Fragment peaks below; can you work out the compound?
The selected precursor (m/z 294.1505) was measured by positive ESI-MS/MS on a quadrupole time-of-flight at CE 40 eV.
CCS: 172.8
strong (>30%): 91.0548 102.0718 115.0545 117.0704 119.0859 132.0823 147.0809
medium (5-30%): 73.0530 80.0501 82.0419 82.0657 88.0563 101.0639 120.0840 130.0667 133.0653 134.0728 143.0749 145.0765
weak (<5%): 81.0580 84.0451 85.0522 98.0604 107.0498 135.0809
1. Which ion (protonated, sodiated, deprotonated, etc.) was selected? [M+H]+
2. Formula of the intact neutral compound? C16H20FNO3
3. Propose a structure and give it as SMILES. OCC1CC(F)CN1C(=O)COc1ccc2c(c1)CCC2
